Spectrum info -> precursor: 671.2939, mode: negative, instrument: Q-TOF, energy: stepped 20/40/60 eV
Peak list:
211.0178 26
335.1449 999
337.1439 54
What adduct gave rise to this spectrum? [2M-H]-. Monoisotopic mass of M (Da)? 336.1508. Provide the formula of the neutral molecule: C17H24N2O3S. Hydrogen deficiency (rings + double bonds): 7. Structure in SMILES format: CC(C)=CC1C(C(=O)NCc2cccc(S(N)(=O)=O)c2)C1(C)C.
